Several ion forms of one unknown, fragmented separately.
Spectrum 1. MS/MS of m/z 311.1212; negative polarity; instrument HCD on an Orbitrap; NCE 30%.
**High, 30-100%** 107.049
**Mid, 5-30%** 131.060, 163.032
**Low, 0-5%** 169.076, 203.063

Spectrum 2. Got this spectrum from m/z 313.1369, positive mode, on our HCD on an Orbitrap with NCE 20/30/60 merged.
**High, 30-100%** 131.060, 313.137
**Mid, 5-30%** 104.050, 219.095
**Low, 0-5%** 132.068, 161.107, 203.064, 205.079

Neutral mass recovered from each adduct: 312.1285 from 311.1212 as [M-H]-; 312.1296 from 313.1369 as [M+H]+.
- Identify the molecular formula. C18H20N2OS
- Can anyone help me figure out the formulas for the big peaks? from the [M+H]+ precursor, 205.079 C11H13N2S+, 203.064 C11H11N2S+, 131.060 C8H7N2+
- Report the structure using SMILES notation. c1(C)cccc(OCCCSCc2nc3ccccc3[nH]2)c1
